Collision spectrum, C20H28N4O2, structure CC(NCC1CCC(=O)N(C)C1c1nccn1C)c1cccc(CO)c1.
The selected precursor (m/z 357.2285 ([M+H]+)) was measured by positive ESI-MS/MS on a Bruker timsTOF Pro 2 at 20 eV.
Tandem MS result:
83.0612(9) [C4H7N2+]
135.0813(28) [C9H11O+]
163.0877(56) [C9H11N2O+]
164.0967(7) [C9H12N2O+]
192.1143(21) [C10H14N3O+]
194.1296(70) [C10H16N3O+]
223.1560(89) [C11H19N4O+]
357.2286(100) [C20H29N4O2+]
Ion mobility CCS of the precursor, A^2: 182.7
